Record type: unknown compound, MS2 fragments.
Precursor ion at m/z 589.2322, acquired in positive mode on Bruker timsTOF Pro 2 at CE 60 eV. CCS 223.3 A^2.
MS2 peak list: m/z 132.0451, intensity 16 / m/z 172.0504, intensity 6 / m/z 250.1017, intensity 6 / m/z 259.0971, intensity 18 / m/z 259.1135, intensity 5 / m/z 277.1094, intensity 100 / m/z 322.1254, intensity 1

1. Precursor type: [2M+H]+
2. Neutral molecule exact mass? 294.1117
3. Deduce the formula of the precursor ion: C32H29N8O4+
4. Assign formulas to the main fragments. 277.1094 C16H13N4O+, 172.0504 C9H6N3O+, 132.0451 C8H6NO+
5. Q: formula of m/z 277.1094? C16H13N4O+
6. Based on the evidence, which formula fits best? C16H14N4O2
7. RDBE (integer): 12
8. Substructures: amide, alcohol, benzene ring
9. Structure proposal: O=C(Nc1cccc(CO)c1)c1cccc(-c2ncn[nH]2)c1
